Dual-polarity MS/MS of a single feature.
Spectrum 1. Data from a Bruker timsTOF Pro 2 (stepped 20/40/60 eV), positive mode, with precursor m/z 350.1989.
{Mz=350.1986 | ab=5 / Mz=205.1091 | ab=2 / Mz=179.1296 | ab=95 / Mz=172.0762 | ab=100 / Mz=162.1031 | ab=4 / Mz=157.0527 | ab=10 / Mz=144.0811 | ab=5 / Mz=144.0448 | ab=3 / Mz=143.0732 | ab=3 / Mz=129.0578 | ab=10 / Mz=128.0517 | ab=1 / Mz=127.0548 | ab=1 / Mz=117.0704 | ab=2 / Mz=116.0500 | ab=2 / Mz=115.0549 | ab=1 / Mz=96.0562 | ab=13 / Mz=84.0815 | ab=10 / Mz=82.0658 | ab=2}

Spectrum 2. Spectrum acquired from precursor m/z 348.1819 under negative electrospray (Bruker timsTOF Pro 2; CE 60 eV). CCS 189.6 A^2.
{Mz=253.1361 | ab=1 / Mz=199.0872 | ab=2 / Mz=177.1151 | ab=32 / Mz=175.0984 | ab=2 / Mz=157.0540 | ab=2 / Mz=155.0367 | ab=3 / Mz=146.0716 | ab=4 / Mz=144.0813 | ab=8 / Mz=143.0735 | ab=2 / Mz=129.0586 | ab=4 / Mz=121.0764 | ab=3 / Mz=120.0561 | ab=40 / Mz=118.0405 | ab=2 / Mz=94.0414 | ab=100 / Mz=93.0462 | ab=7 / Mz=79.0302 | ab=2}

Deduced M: 349.1916 from 350.1989 as [M+H]+; 349.1892 from 348.1819 as [M-H]-.
Formula: C20H23N5O
Fragments: from the [M-H]- precursor, 177.1151 C9H13N4-, 144.0813 C10H10N-, 120.0561 C6H6N3-, 94.0414 C4H4N3-, 93.0462 C5H5N2-
Smiles: CCc1cccc2c(C(=O)N3CCC(Nc4cccnn4)CC3)c[nH]c12
